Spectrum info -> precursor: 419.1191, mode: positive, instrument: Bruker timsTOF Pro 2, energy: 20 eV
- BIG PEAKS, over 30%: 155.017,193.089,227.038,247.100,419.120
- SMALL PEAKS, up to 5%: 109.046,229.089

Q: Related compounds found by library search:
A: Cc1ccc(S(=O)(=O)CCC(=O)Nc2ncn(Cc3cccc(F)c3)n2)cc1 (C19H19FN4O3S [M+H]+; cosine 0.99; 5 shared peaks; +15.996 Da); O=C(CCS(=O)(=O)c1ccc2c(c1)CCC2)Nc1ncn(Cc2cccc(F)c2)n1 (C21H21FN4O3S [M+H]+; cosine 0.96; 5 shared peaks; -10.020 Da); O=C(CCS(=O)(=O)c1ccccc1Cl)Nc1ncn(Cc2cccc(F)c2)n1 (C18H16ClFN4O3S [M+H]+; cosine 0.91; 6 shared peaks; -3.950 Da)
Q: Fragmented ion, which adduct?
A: [M+H]+
Q: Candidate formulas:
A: C19H19FN4O4S (+1.7 ppm), C19H28ClO4PS (-3.9 ppm), C12H28ClN6O2PS2 (-5.5 ppm), C18H18F4N2O5 (-8.0 ppm); 232 CHNOPSFCl formulas within 10 ppm
Q: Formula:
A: C19H19FN4O4S
Q: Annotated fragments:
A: 155.017 C7H7O2S+
Q: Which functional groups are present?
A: amide; sulfone; methoxy; benzene ring; aryl fluoride
Q: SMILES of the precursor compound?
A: COc1ccc(S(=O)(=O)CCC(=O)Nc2ncn(Cc3cccc(F)c3)n2)cc1
